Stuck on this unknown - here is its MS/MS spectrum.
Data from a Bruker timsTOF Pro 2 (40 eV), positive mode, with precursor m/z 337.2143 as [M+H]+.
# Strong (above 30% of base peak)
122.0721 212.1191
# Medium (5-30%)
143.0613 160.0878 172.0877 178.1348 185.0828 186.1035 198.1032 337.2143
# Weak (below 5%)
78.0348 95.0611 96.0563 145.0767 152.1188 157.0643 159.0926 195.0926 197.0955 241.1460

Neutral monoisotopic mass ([M+H]+): 337.2143 - 1.0073 = 336.2070 Da
The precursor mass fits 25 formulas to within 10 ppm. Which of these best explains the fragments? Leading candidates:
C16H25FN6O -1.1 ppm, 55%
C18H28F4O -1.8 ppm, 46%
C19H24N6 +2.3 ppm, 99%
C16H28N6S -7.7 ppm, 54%
Scoring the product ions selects C19H24N6 (mass error +2.3 ppm, RDBE 11).
Formulas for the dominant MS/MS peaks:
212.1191 C13H14N3+, loss of C6H11N3
198.1032 C12H12N3+, loss of C7H13N3
186.1035 C11H12N3+, loss of C8H13N3
178.1348 C10H16N3+, loss of C9H9N3
172.0877 C10H10N3+, loss of C9H15N3
160.0878 C9H10N3+, loss of C10H15N3
145.0767 C9H9N2+, loss of C10H16N4
143.0613 C9H7N2+, loss of C10H18N4
122.0721 C6H8N3+, loss of C13H17N3
Structural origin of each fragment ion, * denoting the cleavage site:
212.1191 *C1CCCN1c1ncnc2c(C)cccc12
186.1035 *CCN(*)c1ncnc2c(C)cccc12
178.1348 *CCCC(*)c1nncn1CC(C)C
172.0877 *CN(*)c1ncnc2c(C)cccc12
Identified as Cc1cccc2c(N3CCCC3c3nncn3CC(C)C)ncnc12 (molecular formula C19H24N6).
